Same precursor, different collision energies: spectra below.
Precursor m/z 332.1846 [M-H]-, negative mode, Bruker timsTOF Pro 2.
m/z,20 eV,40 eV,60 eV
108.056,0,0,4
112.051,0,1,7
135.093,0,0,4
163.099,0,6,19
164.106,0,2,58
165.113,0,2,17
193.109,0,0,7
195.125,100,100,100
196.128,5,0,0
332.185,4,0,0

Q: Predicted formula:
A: C15H23N7O2
Q: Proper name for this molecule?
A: 2-[5-(methoxymethyl)-1H-1,2,4-triazol-3-yl]-N-[(1-methyl-1H-pyrazol-5-yl)methyl]piperidine-1-carboxamide
Q: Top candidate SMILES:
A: COCc1nc(C2CCCCN2C(=O)NCc2ccnn2C)n[nH]1
